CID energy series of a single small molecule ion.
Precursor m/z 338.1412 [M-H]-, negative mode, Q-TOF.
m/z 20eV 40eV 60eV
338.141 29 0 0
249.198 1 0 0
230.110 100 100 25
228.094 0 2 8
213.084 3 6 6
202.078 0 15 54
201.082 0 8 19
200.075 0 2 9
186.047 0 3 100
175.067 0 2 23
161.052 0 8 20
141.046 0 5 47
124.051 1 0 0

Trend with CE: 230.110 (C13H13FN3-) dominant early, 186.047 (C10H5FN3-) dominant late.
Fragmentation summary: 230.110 C13H13FN3-; 202.078 C11H9FN3-; 201.082 C12H10FN2-; 186.047 C10H5FN3-; 175.067 C10H8FN2-; 161.052 C9H6FN2-; 141.046 C9H5N2-
Molecular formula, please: C18H18FN5O
Top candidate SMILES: O=C(Cc1ccn[nH]1)N1CCCC1c1nc(-c2ccccc2F)c[nH]1
